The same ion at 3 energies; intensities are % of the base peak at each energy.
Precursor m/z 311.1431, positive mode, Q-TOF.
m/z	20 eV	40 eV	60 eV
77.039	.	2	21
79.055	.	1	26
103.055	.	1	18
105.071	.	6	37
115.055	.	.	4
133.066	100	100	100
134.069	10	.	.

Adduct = [M+H]+
Fragments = 133.066 C9H9O+, 105.071 C8H9+, 103.055 C8H7+, 79.055 C6H7+, 77.039 C6H5+
Formula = C15H22N2O3S
Smiles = CCNS(=O)(=O)C1CCN(Cc2ccc3c(c2)CCO3)C1
